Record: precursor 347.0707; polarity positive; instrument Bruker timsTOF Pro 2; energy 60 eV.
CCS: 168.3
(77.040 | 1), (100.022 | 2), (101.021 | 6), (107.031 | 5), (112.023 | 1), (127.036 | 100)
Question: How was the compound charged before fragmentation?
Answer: [M+H]+
Question: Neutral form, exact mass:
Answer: 346.0621
Question: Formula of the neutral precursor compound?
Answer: C14H16F2N2O2S2
Question: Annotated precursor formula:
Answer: C14H17F2N2O2S2+
Question: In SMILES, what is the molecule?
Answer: CCN(CCc1nccs1)S(=O)(=O)Cc1c(F)cccc1F
